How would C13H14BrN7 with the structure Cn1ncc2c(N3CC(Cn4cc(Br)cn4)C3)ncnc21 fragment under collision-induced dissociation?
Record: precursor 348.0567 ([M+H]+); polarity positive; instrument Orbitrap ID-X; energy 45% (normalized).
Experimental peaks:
{202.1084, 100} C10H12N5+
{162.0771, 23} C7H8N5+
{198.9863, 18} C7H8BrN2+
{119.0600, 4} C7H7N2+
{348.0565, 4} C13H15BrN7+
{120.0678, 3} C7H8N2+
{70.0648, 3} C4H8N+
{158.9548, 2} C4H4BrN2+
